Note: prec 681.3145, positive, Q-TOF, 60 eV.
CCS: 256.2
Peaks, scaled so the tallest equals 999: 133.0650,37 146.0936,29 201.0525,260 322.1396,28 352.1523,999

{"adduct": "[2M+Na]+", "formula": "C19H23NO4", "rdbe": "9", "groups": "carboxylic acid; amide; benzene ring; pyrrolidine", "name": "1-(3,4-dihydro-1H-2-benzopyran-1-carbonyl)-octahydro-1H-indole-2-carboxylic acid", "smiles": "O=C(O)C1CC2CCCCC2N1C(=O)C1OCCc2ccccc21"}
